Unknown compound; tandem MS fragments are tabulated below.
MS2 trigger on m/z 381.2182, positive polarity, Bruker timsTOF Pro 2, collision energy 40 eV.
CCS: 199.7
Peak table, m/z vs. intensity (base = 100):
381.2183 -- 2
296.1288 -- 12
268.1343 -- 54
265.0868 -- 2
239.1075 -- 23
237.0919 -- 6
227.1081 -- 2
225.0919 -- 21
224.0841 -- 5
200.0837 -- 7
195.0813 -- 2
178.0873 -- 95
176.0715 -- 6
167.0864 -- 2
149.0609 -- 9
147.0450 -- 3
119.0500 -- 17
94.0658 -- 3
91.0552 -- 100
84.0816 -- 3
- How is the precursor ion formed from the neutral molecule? [M+H]+
- What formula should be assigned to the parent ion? C23H29N2O3+
- From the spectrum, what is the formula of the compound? C23H28N2O3
- What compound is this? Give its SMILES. CN(Cc1ccc2c(c1)OCCO2)C(=O)c1ccc(CN2CCCCC2)cc1
